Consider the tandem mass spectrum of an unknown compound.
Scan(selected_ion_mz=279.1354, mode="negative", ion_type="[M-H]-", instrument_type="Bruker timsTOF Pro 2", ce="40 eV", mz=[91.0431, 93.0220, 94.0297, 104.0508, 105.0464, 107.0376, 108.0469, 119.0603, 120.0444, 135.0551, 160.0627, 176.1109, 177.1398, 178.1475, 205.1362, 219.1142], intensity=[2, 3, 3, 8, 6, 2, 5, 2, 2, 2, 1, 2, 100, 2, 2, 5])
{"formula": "C14H20N2O4", "groups": "carboxylic acid; amide; methoxy; pyridine", "smiles": "COc1ccnc(C(=O)N(C)C(CC(C)C)C(=O)O)c1"}
